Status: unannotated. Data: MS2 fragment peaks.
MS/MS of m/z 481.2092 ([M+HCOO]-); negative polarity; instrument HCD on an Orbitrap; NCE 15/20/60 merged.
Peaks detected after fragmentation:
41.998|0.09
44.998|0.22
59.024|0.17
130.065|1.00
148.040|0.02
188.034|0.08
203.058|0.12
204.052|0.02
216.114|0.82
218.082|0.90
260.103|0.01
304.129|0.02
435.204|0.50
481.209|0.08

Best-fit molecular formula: C24H28N4O4. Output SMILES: COc1ccc(N2CC(NC(=O)NCCn3c(C)cc4ccccc43)CC2=O)cc1OC.
